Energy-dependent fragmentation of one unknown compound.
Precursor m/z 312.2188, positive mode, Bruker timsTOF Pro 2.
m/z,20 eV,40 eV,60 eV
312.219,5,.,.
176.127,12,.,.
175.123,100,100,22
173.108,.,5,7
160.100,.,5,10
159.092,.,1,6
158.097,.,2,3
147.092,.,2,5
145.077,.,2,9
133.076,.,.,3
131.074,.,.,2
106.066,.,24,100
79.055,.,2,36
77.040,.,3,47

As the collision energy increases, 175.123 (C11H15N2+) gives way to 106.066 (C7H8N+) as the dominant ion.
Adduct: [M+H]+
Fragments: 175.123 C11H15N2+, 106.066 C7H8N+, 77.040 C6H5+
Formula: C18H25N5
Smiles: Cc1ccc(CNc2ccnc(C(C)C)n2)c(N2CCCC2)n1
